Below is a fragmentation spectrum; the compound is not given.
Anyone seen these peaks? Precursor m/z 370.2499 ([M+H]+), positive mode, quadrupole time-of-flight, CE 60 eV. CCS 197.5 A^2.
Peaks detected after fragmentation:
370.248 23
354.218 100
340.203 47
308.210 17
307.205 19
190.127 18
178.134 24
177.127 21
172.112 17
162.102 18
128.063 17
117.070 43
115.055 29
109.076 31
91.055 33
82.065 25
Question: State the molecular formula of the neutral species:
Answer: C22H31N3O2
Question: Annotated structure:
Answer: COCc1cc(N2CCC(c3ccccc3)C(CO)C2)nc(C(C)(C)C)n1
